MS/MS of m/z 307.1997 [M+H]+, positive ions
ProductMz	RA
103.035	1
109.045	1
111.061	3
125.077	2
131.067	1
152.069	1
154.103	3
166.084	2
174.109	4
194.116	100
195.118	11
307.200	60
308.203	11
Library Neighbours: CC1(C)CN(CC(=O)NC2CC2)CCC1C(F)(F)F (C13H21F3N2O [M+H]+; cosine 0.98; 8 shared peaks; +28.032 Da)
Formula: C15H25F3N2O
Fragments: 194.116 C9H15F3N+, 174.109 C9H14F2N+
Smiles: C1CCCC1NC(=O)CN1CCC(C(F)(F)F)C(C)(C)C1
Instrument: Bruker timsTOF Pro 2
Collision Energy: stepped 20/40/60 eV
Ccs: 173.5
